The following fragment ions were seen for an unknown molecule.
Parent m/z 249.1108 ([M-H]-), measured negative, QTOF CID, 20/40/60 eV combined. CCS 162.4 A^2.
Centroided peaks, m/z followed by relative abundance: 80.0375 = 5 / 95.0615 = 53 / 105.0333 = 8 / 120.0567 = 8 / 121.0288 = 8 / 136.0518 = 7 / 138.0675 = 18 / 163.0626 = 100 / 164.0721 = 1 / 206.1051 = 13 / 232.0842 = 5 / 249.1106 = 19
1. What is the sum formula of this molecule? C10H14N6O2
2. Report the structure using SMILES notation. CCc1cc(-c2nc(C(C)NC(N)=O)no2)n[nH]1
